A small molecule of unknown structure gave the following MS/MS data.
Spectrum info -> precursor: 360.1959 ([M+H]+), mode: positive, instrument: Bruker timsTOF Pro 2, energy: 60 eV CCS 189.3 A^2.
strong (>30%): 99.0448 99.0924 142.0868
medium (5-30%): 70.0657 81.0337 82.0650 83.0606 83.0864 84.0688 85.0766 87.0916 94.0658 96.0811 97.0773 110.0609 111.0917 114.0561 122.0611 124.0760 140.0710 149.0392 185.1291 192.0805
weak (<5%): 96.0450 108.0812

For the [M+H]+ case the neutral comes to 360.1959 - 1.0073 = 359.1886 Da.
With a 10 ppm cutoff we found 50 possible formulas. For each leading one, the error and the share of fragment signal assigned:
C14H23F2N7O2 +1.4 ppm, 98%
C16H29N3O4S +2.1 ppm, 98%
C16H26FN3O5 +8.3 ppm, 96%
Both C16H29N3O4S and C14H23F2N7O2 account for the product ions equally. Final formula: C16H29N3O4S (+2.1 ppm, RDBE 4).
Subformula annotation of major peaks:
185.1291 C9H17N2O2+, loss of C7H13NO2S
142.0868 C7H12NO2+, loss of C9H18N2O2S
124.0760 C7H10NO+, loss of C9H20N2O3S
99.0924 C5H11N2+, loss of C11H19NO4S
99.0448 C5H7O2+, loss of C11H23N3O2S
97.0773 C5H9N2+, loss of C11H21NO4S
85.0766 C4H9N2+, loss of C12H21NO4S
83.0606 C4H7N2+, loss of C12H23NO4S
81.0337 C5H5O+, loss of C11H25N3O3S
Interpreted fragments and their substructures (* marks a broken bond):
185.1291 *N1CCN(CC2(C(=O)O)CC2)CC1
99.0924 *CN1CCN(*)CC1
99.0448 *CC1(C(=O)O)CC1
97.0773 *CN1CCN(*)CC1
Final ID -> CN(C1CCCCC1)S(=O)(=O)N1CCN(CC2(C(=O)O)CC2)CC1 | C16H29N3O4S
